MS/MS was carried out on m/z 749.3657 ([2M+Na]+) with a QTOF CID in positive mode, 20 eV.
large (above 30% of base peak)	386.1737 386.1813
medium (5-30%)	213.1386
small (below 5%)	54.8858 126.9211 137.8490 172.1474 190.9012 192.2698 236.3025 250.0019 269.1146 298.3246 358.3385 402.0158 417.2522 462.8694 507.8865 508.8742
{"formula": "C18H23F2N5O", "groups": "tertiary amine; urea; benzene ring; piperidine; imidazole", "smiles": "O=C(NCc1nccn1C(F)F)NC1CCCN(Cc2ccccc2)C1"}
